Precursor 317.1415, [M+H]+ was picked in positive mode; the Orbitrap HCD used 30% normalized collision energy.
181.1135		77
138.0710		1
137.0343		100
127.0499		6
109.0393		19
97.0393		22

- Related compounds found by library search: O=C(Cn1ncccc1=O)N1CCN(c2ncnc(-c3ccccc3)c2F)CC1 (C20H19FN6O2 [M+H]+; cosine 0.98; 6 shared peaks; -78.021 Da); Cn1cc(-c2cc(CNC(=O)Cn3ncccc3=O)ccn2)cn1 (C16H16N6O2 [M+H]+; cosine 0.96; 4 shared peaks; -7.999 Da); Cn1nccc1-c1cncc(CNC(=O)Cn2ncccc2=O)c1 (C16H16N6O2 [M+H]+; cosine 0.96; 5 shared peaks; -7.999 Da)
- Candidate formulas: C13H26F2O2S2 (0.0 ppm), C15H24O5S (-0.7 ppm), C10H23Cl2FN6 (-1.0 ppm), C16H17FN4O2 (+2.1 ppm); 22 CHNOPSFCl formulas within 5 ppm
- Which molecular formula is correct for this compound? C16H17FN4O2
- Best-matching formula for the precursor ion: C16H18FN4O2+
- Output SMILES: O=C(Cn1ncccc1=O)N1CCN(c2ccc(F)cc2)CC1
